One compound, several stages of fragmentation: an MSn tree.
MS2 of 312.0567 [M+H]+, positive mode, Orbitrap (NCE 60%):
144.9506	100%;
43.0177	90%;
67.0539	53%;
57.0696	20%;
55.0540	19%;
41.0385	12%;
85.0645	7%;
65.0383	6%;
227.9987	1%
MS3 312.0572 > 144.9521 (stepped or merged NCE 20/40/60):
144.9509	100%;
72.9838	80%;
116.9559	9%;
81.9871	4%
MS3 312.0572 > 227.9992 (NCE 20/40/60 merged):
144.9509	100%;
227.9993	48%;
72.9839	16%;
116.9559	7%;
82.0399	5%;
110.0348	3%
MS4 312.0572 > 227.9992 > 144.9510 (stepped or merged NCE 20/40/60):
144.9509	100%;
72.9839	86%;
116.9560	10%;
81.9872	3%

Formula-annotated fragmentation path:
C13H15ClN3O2S+ -(C8H13N3O)-> C5H2ClOS+
C13H15ClN3O2S+ -(C5H8O)-> C8H7ClN3OS+ -(C3H5N3)-> C5H2ClOS+
{"formula": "C13H14ClN3O2S", "smiles": "Clc1ccc(C(=O)Nc2cnn(CC3CCCO3)c2)s1"}
